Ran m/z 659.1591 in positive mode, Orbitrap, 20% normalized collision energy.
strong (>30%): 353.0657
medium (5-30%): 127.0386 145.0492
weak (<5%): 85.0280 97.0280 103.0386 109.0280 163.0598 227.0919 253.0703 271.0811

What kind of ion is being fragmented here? [M+H]+
Neutral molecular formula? C31H30O16
Major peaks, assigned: 353.0657 C19H13O7+; 271.0811 C12H15O7+; 145.0492 C6H9O4+; 127.0386 C6H7O3+
Molecule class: Coumarins and derivatives / Coumarin glycosides
Title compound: HY-N8128
Give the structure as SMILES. COc1cc2cc(Oc3ccc4ccc(=O)oc4c3)c(=O)oc2cc1OC1OC(COC(=O)CC(C)(O)CC(=O)O)C(O)C(O)C1O
